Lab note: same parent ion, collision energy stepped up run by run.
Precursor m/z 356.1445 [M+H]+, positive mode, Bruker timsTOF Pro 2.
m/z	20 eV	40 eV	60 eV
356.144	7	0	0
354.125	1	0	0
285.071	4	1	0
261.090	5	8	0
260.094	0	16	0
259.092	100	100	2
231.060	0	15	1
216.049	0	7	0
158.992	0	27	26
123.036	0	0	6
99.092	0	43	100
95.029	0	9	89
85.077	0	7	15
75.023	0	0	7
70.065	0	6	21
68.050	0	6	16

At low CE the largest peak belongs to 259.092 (C11H16FN2O2S+); by high CE, 99.092 (C5H11N2+) is largest.
Question: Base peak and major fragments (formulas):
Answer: 259.092 C11H16FN2O2S+; 231.060 C9H12FN2O2S+; 158.992 C6H4FO2S+; 99.092 C5H11N2+; 95.029 C6H4F+; 85.077 C4H9N2+; 70.065 C4H8N+; 68.050 C4H6N+
Question: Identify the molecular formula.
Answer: C16H22FN3O3S
Question: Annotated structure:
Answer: O=C(NC1CCC1)N1CCCN(S(=O)(=O)c2ccc(F)cc2)CC1
